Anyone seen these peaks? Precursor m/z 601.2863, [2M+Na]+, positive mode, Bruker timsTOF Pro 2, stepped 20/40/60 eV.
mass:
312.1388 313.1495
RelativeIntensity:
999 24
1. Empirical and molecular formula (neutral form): C14H21F2NO3
2. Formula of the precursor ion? C28H42F4N2NaO6+
